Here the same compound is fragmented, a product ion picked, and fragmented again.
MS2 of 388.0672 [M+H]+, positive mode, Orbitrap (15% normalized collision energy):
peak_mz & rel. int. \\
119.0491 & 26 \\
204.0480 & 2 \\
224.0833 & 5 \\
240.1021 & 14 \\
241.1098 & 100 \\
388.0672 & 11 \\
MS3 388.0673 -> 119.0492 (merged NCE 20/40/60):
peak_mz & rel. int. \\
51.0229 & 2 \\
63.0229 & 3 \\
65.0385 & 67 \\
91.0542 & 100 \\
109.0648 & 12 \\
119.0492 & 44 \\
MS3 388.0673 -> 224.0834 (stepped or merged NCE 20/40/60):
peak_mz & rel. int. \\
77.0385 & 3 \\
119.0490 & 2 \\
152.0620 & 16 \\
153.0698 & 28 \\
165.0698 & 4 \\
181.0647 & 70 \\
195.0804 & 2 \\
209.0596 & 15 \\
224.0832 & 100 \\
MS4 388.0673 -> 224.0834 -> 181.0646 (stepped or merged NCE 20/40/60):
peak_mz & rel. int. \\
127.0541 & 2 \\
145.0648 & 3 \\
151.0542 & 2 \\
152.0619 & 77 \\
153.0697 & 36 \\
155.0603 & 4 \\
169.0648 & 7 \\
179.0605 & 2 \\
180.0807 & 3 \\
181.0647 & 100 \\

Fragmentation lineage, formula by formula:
C19H18NO4S2+ -(C11H11NO3S2)-> C8H7O+
C19H18NO4S2+ -(C4H6NO2S2)-> C15H12O2+ -(C2H3O)-> C13H9O+
Which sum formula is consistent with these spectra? C19H17NO4S2. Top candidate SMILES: COc1ccc(N(C(=O)c2ccccc2C)S(=O)(=O)c2cccs2)cc1. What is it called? N-(4-methoxyphenyl)-N-(2-methylbenzoyl)-2-thiophenesulfonamide.
